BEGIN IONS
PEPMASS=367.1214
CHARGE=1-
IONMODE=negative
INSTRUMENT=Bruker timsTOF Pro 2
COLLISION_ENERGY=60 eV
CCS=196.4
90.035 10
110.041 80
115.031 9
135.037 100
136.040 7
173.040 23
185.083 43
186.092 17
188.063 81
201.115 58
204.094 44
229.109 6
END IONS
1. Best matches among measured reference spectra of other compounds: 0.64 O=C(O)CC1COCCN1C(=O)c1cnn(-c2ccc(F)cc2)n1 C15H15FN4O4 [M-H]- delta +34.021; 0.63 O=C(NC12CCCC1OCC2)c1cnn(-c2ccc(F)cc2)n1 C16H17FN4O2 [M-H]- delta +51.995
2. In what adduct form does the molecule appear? [M-H]-
3. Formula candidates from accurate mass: C12H22F5N2O3P (-0.4 ppm), C19H17FN4O3 (+0.6 ppm), C11H21F5N4O2S (-5.1 ppm), C13H19F3N4O5 (-5.6 ppm), C17H17ClN8 (+6.0 ppm); 104 CHNOPSFCl formulas within 10 ppm
4. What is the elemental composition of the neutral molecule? C19H17FN4O3
5. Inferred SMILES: CC(C)c1nc(C(=O)Nc2ccccc2C(=O)O)nn1-c1cccc(F)c1
6. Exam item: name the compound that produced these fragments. 2-[1-(3-fluorophenyl)-5-(propan-2-yl)-1H-1,2,4-triazole-3-amido]benzoic acid
